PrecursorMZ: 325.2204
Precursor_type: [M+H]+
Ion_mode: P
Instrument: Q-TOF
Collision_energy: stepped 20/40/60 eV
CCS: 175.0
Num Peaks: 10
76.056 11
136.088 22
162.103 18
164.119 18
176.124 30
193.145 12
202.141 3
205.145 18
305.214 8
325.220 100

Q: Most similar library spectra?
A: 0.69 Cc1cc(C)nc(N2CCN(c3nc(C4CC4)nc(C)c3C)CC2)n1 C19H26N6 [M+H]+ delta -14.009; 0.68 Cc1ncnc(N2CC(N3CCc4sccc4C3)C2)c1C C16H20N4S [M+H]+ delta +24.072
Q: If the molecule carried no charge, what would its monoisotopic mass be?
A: 324.2126
Q: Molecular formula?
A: C17H26F2N4
Q: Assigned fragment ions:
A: 305.214 C17H26FN4+; 205.145 C11H17N4+; 193.145 C10H17N4+; 176.124 C9H16F2N+; 164.119 C9H14N3+; 162.103 C9H12N3+; 136.088 C7H10N3+
Q: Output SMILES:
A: C1CCn2c1nnc2C1CCCN(CC2CCCCC2(F)F)C1
Q: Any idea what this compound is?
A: 1-[(2,2-difluorocyclohexyl)methyl]-3-{5H,6H,7H-pyrrolo[2,1-c][1,2,4]triazol-3-yl}piperidine
